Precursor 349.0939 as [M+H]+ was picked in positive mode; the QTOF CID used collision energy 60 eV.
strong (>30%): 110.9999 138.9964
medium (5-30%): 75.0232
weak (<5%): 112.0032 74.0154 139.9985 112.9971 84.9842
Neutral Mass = 348.0852
Precursor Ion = C15H17ClF3N2O2+
Fragments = 75.0232 C6H3+; 74.0154 C6H2+
Formula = C15H16ClF3N2O2
Rdbe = 7
Groups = amide, benzene ring, trifluoromethyl, aryl chloride
Smiles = O=C(CC(F)(F)F)N1CCCN(C(=O)c2cccc(Cl)c2)CC1
